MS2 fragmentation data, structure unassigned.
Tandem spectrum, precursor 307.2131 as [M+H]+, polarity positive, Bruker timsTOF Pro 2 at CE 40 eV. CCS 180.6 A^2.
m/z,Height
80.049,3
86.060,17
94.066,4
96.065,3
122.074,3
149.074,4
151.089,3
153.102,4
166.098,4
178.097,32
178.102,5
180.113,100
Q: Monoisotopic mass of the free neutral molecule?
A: 306.2056
Q: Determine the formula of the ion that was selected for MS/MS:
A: C16H27N4O2+
Q: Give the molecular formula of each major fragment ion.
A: 180.113 C9H14N3O+, 178.097 C9H12N3O+, 86.060 C4H8NO+
Q: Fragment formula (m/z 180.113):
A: C9H14N3O+
Q: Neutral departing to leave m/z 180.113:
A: C7H13NO
Q: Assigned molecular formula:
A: C16H26N4O2
Q: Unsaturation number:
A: 6
Q: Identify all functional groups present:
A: alcohol; secondary amine; aniline nitrogen; morpholine; pyrimidine
Q: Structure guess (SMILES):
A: OC1(CNCc2cnc(N3CCOCC3)nc2)CCCCC1
